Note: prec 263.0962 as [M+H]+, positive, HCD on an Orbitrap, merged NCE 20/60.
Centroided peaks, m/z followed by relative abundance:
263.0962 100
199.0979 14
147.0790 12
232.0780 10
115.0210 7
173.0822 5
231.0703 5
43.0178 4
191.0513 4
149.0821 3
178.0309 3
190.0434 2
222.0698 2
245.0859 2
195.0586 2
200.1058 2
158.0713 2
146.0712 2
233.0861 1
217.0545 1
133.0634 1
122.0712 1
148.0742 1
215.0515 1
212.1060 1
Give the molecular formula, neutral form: C12H14N4OS. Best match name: Thiochrome. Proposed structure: CC1=C(CCO)SC2=Nc3nc(C)ncc3CN21.
